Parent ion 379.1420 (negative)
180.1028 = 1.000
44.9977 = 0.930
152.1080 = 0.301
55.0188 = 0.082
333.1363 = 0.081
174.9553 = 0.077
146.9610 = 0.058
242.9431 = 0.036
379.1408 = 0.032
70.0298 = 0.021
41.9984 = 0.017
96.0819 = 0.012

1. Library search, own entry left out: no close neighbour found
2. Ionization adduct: [M+HCOO]-
3. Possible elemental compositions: C13H24Cl2N6 (-0.5 ppm), C18H23ClN2O2 (-3.0 ppm), C11H22N6O4S (+4.4 ppm); 28 CHNOPSFCl formulas within 5 ppm
4. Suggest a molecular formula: C18H23ClN2O2
5. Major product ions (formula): 180.1028 C10H14NO2-, 152.1080 C9H14NO-, 55.0188 C3H3O-
6. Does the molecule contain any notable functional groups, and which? amide; lactam; benzene ring; aryl chloride
7. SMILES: Cc1ccc(N2CC(C(=O)NC3CCCCC3)CC2=O)cc1Cl
8. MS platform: Orbitrap ID-X, MSn scans merged into one pseudo-MS2
9. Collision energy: stepped or merged NCE 15/20/40/60
